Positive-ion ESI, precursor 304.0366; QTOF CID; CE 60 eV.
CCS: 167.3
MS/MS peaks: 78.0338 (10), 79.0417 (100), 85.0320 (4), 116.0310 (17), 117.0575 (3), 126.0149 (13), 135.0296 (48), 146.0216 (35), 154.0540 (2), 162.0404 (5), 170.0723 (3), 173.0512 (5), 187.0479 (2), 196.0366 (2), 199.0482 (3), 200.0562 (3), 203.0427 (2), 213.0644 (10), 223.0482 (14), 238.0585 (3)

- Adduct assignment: [M+H]+
- Which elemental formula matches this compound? C11H8F3N3O2S
- Substructure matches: sulfonamide, pyridine, trifluoromethyl
- Report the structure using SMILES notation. O=S(=O)(Nc1cc(C(F)(F)F)ccn1)c1cccnc1
